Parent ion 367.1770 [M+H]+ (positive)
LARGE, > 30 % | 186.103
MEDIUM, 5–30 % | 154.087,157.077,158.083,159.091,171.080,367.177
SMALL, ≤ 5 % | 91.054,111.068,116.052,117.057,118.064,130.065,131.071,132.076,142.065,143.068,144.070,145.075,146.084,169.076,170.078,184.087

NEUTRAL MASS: 366.1692
CANDIDATE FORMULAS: C12H24ClFN8O2 (+0.7 ppm), C15H25F3N4OS (-1.1 ppm), C20H22N4O3 (+1.5 ppm), C17H32Cl2N2S (+9.3 ppm); 66 CHNOPSFCl formulas within 10 ppm
FORMULA: C20H22N4O3
RDBE: 12
SMILES: COc1cc(NC(=O)CNc2cc(-n3cccn3)ccc2C)cc(OC)c1
INSTRUMENT: Bruker timsTOF Pro 2
COLLISION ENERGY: 20/40/60 eV combined
CCS: 182.2
